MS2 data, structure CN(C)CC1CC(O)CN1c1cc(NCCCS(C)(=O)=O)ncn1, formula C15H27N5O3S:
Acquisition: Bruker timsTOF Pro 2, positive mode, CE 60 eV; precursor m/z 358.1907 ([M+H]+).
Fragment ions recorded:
over 30% | 177.090 206.117 135.067 [C6H7N4+] 233.140 [C12H17N4O+]
5 to 30% | 163.098 [C8H11N4+] 205.109 [C10H13N4O+] 136.075 149.090 165.083 189.113 [C10H13N4+] 178.122 162.090 175.098 [C9H11N4+] 255.091 [C10H15N4O2S+]
up to 5% | 161.082 [C8H9N4+] 147.067 [C7H7N4+] 148.074 187.098 [C10H11N4+] 107.048 215.131 [C12H15N4+]
